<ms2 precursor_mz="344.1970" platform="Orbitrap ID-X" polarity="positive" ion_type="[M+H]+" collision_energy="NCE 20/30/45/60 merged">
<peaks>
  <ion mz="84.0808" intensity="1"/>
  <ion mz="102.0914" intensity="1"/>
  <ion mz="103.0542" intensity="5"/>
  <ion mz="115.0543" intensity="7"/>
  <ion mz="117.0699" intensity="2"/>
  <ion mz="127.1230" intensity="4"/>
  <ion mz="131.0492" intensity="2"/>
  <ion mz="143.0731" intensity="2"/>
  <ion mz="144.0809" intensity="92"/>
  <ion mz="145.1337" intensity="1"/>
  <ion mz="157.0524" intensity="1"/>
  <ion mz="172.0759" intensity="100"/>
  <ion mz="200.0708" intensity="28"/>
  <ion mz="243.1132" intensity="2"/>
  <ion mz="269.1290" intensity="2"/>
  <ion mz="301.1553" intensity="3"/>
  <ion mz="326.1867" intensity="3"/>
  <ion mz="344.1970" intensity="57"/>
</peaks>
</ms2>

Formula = C19H25N3O3
Groups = amide, alcohol, tertiary amine, benzene ring, pyridine, piperazine
Smiles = Cc1c(C(=O)N2CCN(CC(C)O)CC2)c2ccccc2n(C)c1=O
